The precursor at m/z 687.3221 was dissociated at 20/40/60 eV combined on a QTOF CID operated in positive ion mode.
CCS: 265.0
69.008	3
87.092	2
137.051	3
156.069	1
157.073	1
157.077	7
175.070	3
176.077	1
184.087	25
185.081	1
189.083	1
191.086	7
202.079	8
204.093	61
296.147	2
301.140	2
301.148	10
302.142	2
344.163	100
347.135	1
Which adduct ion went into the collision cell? [2M+H]+
Provide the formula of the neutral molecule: C16H18FN7O
What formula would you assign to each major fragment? 344.163 C16H19FN7O+; 204.093 C11H11FN3+; 184.087 C11H10N3+
RDB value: 11
Structure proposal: N(Cc1nc(CCC)no1)c1ccc(F)c(-n2nnnc2C2CC2)c1
